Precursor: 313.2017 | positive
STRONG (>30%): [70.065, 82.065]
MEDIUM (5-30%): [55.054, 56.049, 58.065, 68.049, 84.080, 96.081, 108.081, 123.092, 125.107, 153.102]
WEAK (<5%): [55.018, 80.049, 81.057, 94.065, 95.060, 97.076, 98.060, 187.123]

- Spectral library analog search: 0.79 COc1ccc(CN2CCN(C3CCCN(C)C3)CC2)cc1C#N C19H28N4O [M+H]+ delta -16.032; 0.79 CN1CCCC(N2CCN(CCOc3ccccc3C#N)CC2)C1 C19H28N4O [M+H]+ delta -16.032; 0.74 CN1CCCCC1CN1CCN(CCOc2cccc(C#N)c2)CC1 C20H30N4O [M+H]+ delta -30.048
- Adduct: [M+H]+
- Give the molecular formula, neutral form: C18H24N4O
- Formula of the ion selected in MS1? C18H25N4O+
- Structure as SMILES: CC(C)c1nc2ccccc2n1C1CN(C2CCCNC2=O)C1
- MS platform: Orbitrap ID-X
- Which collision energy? 60% (normalized)
